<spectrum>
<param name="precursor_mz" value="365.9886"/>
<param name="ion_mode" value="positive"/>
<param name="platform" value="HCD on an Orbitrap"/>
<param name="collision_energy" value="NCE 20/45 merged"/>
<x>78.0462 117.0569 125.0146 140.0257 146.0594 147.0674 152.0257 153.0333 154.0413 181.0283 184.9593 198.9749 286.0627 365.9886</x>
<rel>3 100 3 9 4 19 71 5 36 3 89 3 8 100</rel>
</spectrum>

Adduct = [M+H]+
Neutral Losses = BrH (hydrogen bromide) to 286.0627
Formula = C16H13BrClNO2
Smiles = Cc1cccc(Cl)c1N1Cc2cc(Br)ccc2OCC1=O
Name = 7-bromo-4-(2-chloro-6-methylphenyl)-2,3,4,5-tetrahydro-1,4-benzoxazepin-3-one
